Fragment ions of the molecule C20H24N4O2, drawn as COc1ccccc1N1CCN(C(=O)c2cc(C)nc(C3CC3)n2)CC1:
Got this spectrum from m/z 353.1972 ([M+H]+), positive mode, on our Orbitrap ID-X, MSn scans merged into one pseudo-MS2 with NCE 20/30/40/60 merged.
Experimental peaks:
41.0386 : 5 [C3H5+], 45.0335 : 15, 65.0384 : 8 [C5H5+], 66.0337 : 7 [C4H4N+], 68.0494 : 23 [C4H6N+],
92.0494 : 5 [C6H6N+], 120.0442 : 21 [C7H6NO+], 133.0760 : 49 [C8H9N2+], 150.0912 : 20 [C9H12NO+], 160.0869 : 18 [C9H10N3+],
200.1182 : 6 [C12H14N3+], 204.1132 : 100 [C11H14N3O+], 230.1288 : 36 [C13H16N3O+], 310.1552 : 7 [C18H20N3O2+], 335.1868 : 8 [C20H23N4O+],
353.1971 : 24 [C20H25N4O2+]
